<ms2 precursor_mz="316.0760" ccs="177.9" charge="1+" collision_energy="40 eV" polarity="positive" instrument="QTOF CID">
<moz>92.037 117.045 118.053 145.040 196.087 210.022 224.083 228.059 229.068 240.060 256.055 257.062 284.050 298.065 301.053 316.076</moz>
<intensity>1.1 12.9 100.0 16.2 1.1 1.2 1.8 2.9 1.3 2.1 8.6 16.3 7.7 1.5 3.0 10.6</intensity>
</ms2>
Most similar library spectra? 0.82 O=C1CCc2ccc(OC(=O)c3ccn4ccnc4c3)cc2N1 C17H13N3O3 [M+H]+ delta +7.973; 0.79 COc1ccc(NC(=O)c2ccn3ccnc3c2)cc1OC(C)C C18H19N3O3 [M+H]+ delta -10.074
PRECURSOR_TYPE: [M+H]+
What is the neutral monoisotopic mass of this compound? 315.0678
Suggest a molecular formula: C15H13N3O3S
Which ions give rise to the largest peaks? 145.040 C8H5N2O+, 118.053 C7H6N2+, 117.045 C7H5N2+
Structure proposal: c12ccc(C(=O)Nc3cc(C)c(C(=O)OC)s3)cn1ccn2
